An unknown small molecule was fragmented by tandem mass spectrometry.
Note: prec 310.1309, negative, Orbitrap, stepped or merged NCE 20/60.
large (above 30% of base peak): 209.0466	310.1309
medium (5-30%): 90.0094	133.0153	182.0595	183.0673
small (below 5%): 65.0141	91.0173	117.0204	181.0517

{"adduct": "[M-H]-", "precursor_ion": "C16H16N5O2-", "formula": "C16H17N5O2", "groups": "amide, tertiary amine, nitrile, benzene ring, morpholine, pyrazole", "smiles": "N#Cc1cnn(-c2ccccc2)c1NC(=O)CN1CCOCC1"}
